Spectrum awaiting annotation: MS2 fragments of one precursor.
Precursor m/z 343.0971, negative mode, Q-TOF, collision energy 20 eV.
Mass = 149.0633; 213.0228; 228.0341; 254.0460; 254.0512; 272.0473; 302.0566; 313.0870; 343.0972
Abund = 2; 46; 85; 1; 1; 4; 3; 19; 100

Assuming [M-H]-, what neutral mass results? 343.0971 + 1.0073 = 344.1044 Da.
A 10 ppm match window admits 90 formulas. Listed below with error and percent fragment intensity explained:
C12H14F2N6O4 -0.2 ppm, 98%
C14H20N2O6S +0.5 ppm, 99%
C15H13FN6O3 +3.1 ppm, 99%
C11H18F2N2O8 +3.6 ppm, 99%
Spectrum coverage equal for C14H20N2O6S and C15H13FN6O3. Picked C14H20N2O6S, +0.5 ppm, RDBE 6.
Top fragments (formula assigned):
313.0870 C13H17N2O5S-, loss of formaldehyde (CH2O)
272.0473 C10H12N2O5S-, loss of C4H7O
228.0341 C9H10NO4S-, loss of C5H9NO2
213.0228 C9H9O4S-, loss of C5H10N2O2
Thus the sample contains 4-(3,4-dihydro-2H-1,5-benzodioxepine-7-sulfonamido)-N-methoxybutanamide (C14H20N2O6S), drawn as CONC(=O)CCCNS(=O)(=O)c1ccc2c(c1)OCCCO2.
